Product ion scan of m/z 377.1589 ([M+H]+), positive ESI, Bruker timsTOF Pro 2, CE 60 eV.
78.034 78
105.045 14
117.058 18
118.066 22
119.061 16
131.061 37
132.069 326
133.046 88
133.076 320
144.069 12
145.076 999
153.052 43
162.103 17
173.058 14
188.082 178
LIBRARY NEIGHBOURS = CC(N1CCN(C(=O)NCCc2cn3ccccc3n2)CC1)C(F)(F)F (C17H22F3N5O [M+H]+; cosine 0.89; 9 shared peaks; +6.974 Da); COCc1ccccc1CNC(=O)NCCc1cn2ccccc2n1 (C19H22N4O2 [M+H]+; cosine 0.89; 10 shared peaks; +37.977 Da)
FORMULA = C19H19F3N4O
SMILES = CC(NC(=O)NCCc1cn2ccccc2n1)c1cccc(C(F)(F)F)c1
